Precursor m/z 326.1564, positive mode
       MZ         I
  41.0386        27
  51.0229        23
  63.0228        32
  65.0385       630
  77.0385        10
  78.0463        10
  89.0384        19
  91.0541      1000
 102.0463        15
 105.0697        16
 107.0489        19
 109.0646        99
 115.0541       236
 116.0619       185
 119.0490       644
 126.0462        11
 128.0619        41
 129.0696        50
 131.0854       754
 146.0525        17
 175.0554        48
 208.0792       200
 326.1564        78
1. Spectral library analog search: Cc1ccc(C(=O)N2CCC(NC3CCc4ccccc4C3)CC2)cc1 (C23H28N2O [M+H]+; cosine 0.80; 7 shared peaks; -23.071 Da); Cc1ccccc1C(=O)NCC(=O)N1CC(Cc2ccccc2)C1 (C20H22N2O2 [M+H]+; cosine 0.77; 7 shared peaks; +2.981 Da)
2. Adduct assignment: [M+H]+
3. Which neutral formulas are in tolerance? C20H23NOS (-2.8 ppm), C12H22ClF2N5O (+3.2 ppm), C12H25ClFN5S (-3.7 ppm), C20H20FNO2 (+4.0 ppm); 18 CHNOPSFCl formulas within 5 ppm
4. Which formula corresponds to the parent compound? C20H23NOS
5. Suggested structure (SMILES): c1cccc(C)c1C(=O)N1CCSC(c2ccccc2C)CC1
6. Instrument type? Orbitrap ID-X, MSn scans merged into one pseudo-MS2
7. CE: merged NCE 20/30/40/60
